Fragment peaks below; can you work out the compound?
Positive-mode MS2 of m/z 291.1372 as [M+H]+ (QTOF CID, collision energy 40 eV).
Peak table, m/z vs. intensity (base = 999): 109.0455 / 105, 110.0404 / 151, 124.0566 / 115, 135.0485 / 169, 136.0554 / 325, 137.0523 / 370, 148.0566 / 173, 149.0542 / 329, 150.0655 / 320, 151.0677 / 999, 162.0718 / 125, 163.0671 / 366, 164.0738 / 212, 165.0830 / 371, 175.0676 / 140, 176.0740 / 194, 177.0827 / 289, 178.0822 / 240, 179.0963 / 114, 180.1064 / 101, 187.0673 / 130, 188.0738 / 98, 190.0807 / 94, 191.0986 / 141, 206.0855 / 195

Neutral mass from [M+H]+: 291.1372 - 1.0073 = 290.1299 Da.
There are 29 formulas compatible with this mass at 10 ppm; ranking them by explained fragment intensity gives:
C13H15FN6O +2.7 ppm, 88%
C8H18N8O2S +8.9 ppm, 86%
C12H22N2O4S -0.4 ppm, 77%
C10H19FN6OS -8.9 ppm, 73%
C11H20FN4O2P -3.0 ppm, 71%
The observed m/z 109.0455 matches C7H6F+, which is contained in C13H15FN6O and absent from C8H18N8O2S.
best_formula=C13H15FN6O ppm_error=+2.7 rdbe=9
Which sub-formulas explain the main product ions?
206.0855 C9H9FN5+, loss of C4H7NO
177.0827 C10H10FN2+, loss of C3H6N4O
176.0740 C10H9FN2+, loss of C3H7N4O
165.0830 C9H10FN2+, loss of C4H6N4O
164.0738 C9H9FN2+, loss of C4H7N4O
163.0671 C9H8FN2+, loss of C4H8N4O
151.0677 C8H8FN2+, loss of C5H8N4O
137.0523 C7H6FN2+, loss of C6H10N4O
136.0554 C8H7FN+, loss of C5H9N5O
We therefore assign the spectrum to CN1CCCN(C(=O)Cn2cnnn2)c2ccc(F)cc21, a compound of formula C13H15FN6O.
